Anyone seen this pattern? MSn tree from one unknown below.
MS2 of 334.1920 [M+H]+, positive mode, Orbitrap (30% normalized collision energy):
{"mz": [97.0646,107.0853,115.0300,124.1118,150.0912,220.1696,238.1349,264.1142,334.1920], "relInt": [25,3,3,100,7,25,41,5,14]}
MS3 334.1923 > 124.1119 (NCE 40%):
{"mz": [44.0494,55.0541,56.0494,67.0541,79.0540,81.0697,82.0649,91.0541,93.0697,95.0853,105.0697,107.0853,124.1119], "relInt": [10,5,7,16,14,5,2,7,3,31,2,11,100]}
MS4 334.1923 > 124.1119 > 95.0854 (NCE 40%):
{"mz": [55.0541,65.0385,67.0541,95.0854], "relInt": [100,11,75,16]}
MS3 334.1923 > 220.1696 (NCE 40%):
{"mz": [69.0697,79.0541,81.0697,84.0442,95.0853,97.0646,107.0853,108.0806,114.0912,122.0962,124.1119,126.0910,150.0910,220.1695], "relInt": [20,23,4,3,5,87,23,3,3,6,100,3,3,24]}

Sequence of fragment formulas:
C18H25FN3O2+ -(C10H11FN2O2)-> C8H14N+ -(CH3N)-> C7H11+
C18H25FN3O2+ -(C4H3FN2O)-> C14H22NO+
FORMULA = C18H24FN3O2
NAME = 2-{[2-(2,2-dimethylcyclopropanecarbonyl)-octahydrocyclopenta[c]pyrrol-3a-yl]methoxy}-5-fluoropyrimidine
SMILES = C(=O)(C1CC1(C)C)N1CC2CCCC2(COc2ncc(F)cn2)C1
